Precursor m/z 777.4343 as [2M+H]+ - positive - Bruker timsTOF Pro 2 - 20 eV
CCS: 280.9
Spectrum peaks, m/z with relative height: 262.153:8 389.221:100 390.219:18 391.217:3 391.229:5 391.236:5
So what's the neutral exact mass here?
388.2144
Report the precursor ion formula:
C34H65N8O8S2+
Identify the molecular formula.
C17H32N4O4S
Rings/DBs:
4
Which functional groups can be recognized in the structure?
sulfonamide; urea; piperazine
Proposed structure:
CN(C1CCCCC1)S(=O)(=O)N1CCN(C(=O)NC2CCOCC2)CC1
Which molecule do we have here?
4-[cyclohexyl(methyl)sulfamoyl]-N-(oxan-4-yl)piperazine-1-carboxamide
